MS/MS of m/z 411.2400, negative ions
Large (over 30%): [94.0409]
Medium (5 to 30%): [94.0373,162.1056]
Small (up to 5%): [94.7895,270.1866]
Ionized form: [M+HCOO]-. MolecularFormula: C22H30N4O. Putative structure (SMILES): Cc1cccc(C(NC(=O)C2CCN(c3cnccn3)CC2)C(C)(C)C)c1. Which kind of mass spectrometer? Bruker timsTOF Pro 2. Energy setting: 60 eV. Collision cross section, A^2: 208.6.
